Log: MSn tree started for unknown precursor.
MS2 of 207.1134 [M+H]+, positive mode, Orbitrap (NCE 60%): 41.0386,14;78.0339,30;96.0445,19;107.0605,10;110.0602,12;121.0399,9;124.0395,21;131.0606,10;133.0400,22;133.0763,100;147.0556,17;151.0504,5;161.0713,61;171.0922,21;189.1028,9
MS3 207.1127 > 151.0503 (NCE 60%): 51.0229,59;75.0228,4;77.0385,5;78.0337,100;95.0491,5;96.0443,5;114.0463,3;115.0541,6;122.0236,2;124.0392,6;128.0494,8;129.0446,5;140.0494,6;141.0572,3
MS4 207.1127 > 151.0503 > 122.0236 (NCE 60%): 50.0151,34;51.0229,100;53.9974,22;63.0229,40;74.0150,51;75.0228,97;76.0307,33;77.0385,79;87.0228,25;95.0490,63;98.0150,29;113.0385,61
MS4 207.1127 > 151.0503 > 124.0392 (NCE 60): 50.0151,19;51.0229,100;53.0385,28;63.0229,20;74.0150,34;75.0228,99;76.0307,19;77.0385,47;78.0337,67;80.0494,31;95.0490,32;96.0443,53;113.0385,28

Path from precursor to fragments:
C11H15N2O2+ -(C4H8)-> C7H7N2O2+ -(CH3N)-> C6H4NO2+
C11H15N2O2+ -(C4H8)-> C7H7N2O2+ -(CHN)-> C6H6NO2+
Q: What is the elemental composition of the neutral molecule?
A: C11H14N2O2
Q: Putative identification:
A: 2-Piperidinonicotinic acid
Q: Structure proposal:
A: O=C(O)c1cccnc1N1CCCCC1
